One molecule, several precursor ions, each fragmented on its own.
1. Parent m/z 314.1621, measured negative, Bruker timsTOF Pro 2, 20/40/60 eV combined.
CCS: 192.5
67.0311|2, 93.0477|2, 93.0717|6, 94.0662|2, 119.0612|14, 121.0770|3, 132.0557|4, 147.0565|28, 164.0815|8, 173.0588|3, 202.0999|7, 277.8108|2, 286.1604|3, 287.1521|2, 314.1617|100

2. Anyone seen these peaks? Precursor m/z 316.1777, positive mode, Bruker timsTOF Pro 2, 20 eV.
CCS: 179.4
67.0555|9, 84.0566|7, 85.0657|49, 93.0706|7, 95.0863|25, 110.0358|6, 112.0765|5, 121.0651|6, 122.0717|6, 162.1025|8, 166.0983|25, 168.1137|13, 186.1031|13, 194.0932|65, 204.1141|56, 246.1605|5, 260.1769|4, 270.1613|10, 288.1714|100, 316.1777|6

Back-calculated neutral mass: 315.1694 from 314.1621 as [M-H]-, 315.1704 from 316.1777 as [M+H]+.
Formula: C16H21N5O2
Fragments: from the [M+H]+ precursor, 288.1714 C16H22N3O2+, 204.1141 C11H14N3O+, 194.0932 C9H12N3O2+, 95.0863 C7H11+, 85.0657 C5H9O+
Smiles: C#CCCC1(CCC(=O)Nc2cnn(CC3CCCO3)c2)N=N1
